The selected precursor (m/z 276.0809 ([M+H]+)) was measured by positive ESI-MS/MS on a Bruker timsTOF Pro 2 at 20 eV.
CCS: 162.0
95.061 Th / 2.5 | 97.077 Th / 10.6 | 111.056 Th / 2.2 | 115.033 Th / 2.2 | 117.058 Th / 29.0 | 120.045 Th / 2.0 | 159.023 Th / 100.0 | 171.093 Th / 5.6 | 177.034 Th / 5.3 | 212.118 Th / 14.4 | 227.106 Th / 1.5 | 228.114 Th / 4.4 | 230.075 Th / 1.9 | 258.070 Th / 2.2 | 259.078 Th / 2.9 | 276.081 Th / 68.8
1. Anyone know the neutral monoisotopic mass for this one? 275.0728
2. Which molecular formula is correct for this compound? C13H13N3O2S
3. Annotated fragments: 117.058 C8H7N+; 97.077 C5H9N2+
4. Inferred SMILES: Cn1cc(S(=O)(=O)Nc2cccc(C#C)c2)nc1C
